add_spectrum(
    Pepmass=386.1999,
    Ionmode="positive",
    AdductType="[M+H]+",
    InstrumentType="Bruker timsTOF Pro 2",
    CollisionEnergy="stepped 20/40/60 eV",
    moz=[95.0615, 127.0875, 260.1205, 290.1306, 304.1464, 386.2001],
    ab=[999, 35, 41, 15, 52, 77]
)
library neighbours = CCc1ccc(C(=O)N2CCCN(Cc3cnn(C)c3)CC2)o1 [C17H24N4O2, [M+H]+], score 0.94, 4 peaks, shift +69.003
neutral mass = 385.1914
formula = C20H24FN5O2
fragments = 304.1464 C16H19FN3O2+; 260.1205 C14H15FN3O+; 127.0875 C6H11N2O+
smiles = COc1ccc(F)c2[nH]c(C(=O)N3CCCN(Cc4cnn(C)c4)CC3)cc12
name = 7-fluoro-4-methoxy-2-{4-[(1-methyl-1H-pyrazol-4-yl)methyl]-1,4-diazepane-1-carbonyl}-1H-indole
